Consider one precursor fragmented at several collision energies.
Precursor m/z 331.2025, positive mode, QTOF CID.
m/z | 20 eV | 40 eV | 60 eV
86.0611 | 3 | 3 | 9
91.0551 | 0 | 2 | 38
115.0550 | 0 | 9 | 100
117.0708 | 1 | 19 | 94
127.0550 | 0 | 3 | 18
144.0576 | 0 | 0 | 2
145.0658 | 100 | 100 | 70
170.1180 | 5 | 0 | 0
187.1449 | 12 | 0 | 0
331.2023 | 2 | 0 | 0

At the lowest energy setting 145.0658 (C10H9O+) is the base peak; at the highest, 115.0550 (C9H7+) is.
adduct: [M+H]+
formula: C19H26N2O3
smiles: CC(NC(=O)CCCNC(=O)C(C)(C)C)c1cc2ccccc2o1
